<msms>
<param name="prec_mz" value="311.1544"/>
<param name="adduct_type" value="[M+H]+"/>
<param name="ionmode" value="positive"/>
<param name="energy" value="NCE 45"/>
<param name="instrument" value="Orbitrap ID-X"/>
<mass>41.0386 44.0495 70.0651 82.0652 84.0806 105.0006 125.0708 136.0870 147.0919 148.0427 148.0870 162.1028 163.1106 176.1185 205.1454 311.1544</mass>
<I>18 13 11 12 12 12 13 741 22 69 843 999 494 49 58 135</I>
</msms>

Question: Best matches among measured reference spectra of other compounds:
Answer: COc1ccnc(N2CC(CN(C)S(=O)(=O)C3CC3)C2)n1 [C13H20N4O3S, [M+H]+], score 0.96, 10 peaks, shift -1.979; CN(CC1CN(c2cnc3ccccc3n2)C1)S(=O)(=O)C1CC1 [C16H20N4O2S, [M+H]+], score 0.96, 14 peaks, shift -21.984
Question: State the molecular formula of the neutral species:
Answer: C14H22N4O2S
Question: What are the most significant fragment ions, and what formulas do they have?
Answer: 163.1106 C9H13N3+; 162.1028 C9H12N3+; 148.0870 C8H10N3+; 148.0427 C5H10NO2S+; 136.0870 C7H10N3+
Question: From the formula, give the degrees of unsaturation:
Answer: 6
Question: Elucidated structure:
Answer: Cc1cc(C)nc(N2CC(CN(C)S(=O)(=O)C3CC3)C2)n1
